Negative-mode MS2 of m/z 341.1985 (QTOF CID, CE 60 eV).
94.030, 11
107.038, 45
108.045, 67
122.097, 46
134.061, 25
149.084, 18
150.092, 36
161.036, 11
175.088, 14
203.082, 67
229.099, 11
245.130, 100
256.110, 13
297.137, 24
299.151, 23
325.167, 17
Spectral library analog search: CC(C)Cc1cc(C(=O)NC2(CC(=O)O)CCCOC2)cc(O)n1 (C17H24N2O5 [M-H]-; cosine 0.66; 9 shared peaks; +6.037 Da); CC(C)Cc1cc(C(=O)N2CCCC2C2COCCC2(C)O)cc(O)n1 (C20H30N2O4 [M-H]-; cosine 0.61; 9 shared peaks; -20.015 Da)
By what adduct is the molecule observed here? [M-H]-
Which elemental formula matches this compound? C19H26N4O2
Translate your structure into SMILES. CC(C)Cc1cc(C(=O)N2CCC(Cc3cnn(C)c3)C2)cc(O)n1
